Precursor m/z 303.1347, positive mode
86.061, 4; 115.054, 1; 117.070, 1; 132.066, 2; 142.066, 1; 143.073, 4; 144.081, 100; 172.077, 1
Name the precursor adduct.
[M+H]+
Empirical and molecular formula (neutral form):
C16H18N2O4
Annotated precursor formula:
C16H19N2O4+
Putative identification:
4-[2-(6-methyl-1H-indol-3-yl)acetyl]morpholine-2-carboxylic acid
Q: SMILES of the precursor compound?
C(=O)(Cc1c[nH]c2cc(C)ccc12)N1CCOC(C(=O)O)C1
Instrument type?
Bruker timsTOF Pro 2
Energy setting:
40 eV
CCS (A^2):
168.8
